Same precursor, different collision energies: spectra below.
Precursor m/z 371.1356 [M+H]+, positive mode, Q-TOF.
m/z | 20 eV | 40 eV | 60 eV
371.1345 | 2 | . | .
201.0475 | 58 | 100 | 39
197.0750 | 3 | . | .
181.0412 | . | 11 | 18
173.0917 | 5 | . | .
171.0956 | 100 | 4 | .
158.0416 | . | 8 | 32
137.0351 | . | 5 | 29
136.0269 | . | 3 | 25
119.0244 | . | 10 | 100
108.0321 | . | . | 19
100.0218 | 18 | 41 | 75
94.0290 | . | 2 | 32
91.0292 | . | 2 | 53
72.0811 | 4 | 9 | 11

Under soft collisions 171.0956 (C8H15N2S+) leads; under hard collisions 119.0244 (C6H3N2O+) leads.
{"fragments": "201.0475 C8H7F2N2O2+; 181.0412 C8H6FN2O2+; 171.0956 C8H15N2S+; 158.0416 C7H6F2NO+; 137.0351 C6H5N2O2+; 136.0269 C6H4N2O2+; 119.0244 C6H3N2O+; 108.0321 C5H4N2O+", "formula": "C16H20F2N4O2S", "smiles": "CC(C)N(CCc1nccs1)C(=O)Nc1cccc(OCC(F)F)n1"}
